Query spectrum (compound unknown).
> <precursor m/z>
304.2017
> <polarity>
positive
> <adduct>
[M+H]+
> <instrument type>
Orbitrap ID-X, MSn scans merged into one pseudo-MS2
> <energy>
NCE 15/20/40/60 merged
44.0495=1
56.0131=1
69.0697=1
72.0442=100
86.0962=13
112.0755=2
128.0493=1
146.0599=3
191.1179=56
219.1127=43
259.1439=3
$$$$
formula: C17H25N3O2
groups: amide; urea; benzene ring; piperidine
smiles: CN(C)C(=O)NC(Cc1ccccc1)C(=O)N1CCCCC1
